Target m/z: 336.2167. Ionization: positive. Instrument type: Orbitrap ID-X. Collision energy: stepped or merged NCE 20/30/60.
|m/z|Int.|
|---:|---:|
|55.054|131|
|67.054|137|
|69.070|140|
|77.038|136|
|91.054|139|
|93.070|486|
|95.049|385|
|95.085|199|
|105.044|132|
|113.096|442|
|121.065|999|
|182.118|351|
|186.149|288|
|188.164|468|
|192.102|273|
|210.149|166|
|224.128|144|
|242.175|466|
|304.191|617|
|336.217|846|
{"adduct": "[M+H]+", "candidate_formulas": "C17H31F2NOS (-0.1 ppm), C19H29NO4 (-0.7 ppm), C14H30ClN5O2 (+1.9 ppm), C16H30FNO5 (-4.1 ppm), C12H26F5N5 (-4.2 ppm); 10 CHNOPSFCl formulas within 5 ppm", "formula": "C19H29NO4", "rdbe": "6", "smiles": "COCCN(CC1(C)CCOCC1)C(=O)C(C)Oc1ccccc1"}
